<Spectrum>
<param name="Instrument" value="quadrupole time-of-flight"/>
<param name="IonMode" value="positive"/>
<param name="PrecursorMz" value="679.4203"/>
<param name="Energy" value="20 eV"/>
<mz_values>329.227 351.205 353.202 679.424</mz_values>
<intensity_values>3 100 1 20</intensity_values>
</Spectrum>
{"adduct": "[2M+Na]+", "neutral_mass": "328.2151", "formula": "C20H28N2O2", "precursor_ion": "C40H56N4NaO4+", "fragments": "351.205 C20H28N2NaO2+"}
